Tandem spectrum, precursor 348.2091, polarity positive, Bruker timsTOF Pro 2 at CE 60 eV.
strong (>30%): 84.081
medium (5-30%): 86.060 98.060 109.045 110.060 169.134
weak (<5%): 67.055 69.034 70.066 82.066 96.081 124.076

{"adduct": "[M+H]+", "formula": "C19H26FN3O2", "smiles": "c1(F)ccccc1CC(C)NC(=O)N1CCCC(N2CCCC2=O)C1"}
